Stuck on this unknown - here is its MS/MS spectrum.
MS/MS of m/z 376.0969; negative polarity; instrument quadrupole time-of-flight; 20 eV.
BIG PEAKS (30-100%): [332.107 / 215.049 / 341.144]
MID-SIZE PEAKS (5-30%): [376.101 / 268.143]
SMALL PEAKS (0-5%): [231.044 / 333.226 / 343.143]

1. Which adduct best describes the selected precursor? [M-H]-
2. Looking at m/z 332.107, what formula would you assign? C16H18N3O3S-
3. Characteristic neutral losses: CO2 (carbon dioxide) to 332.107
4. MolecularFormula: C17H19N3O5S
5. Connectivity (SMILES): O=C(O)c1cccc2c1N(S(=O)(=O)c1cnn(C3CCOCC3)c1)CC2
